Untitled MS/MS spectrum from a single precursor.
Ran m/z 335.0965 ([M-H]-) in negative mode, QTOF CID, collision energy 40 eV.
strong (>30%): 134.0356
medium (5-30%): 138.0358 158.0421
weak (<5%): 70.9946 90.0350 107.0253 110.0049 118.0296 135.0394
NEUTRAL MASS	336.1034
PRECURSOR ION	C15H13F2N4O3-
FRAGMENTS	158.0421 C7H6F2NO-, 138.0358 C7H5FNO-, 134.0356 C6H4N3O-
FORMULA	C15H14F2N4O3
RDBE	10
GROUPS	amide, pyridine
SMILES	CC(=O)Nc1cccnc1NC(=O)c1oc(C2CC2)nc1C(F)F
